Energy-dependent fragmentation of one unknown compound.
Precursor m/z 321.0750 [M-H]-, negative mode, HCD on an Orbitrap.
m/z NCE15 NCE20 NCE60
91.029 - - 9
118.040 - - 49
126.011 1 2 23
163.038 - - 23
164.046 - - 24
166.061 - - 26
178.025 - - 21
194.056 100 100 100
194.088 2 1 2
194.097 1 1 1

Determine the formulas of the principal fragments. 178.025 C7H4N3O3-, 166.061 C7H8N3O2-, 164.046 C7H6N3O2-, 126.011 C6H5ClN-, 118.040 C6H4N3-. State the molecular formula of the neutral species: C14H15ClN4O3. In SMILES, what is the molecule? COCc1cc(=O)n(CC(=O)Nc2ccc(Cl)cc2)c(N)n1. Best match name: 2-[2-AMINO-4-(METHOXYMETHYL)-6-OXO-1,6-DIHYDROPYRIMIDIN-1-YL]-N-(4-CHLOROPHENYL)ACETAMIDE.
